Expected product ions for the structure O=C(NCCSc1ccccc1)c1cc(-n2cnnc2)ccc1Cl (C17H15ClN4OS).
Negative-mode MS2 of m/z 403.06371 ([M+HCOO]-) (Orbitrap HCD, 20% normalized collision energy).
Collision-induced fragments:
30-100%: m/z 109.01078
5-30%: m/z 151.00558	357.05582
0-5%: m/z 44.99757
